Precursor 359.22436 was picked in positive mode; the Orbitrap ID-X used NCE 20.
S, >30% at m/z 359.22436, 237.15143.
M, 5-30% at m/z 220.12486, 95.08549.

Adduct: [M+H]+
Formula: C20H27FN4O
Fragments: 237.15143 C12H18FN4+, 220.12486 C12H15FN3+, 95.08549 C7H11+
Smiles: c1c(F)ncnc1N1CCCC2(NC(=O)C3CC4CCCC43)CCCC12
